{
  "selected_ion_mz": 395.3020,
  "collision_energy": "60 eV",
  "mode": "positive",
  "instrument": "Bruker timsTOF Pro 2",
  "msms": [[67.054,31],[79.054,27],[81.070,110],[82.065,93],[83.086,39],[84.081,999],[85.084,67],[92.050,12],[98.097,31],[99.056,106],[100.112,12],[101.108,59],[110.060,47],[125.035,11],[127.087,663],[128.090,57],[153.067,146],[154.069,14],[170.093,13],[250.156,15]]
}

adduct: [M+H]+
neutral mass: 394.2944
precursor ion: C21H39N4O3+
formula: C21H38N4O3
smiles: CCOC1CCCCC1NC(=O)N1CCC(NC(=O)NC2CCCCC2)CC1
